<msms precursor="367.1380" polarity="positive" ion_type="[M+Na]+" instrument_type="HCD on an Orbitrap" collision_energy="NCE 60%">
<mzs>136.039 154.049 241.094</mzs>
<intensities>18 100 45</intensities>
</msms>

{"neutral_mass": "344.1485", "formula": "C17H20N4O4", "precursor_ion": "C17H20N4NaO4+", "smiles": "COc1nccnc1OC1CCCN(C(=O)c2cccn(C)c2=O)C1"}
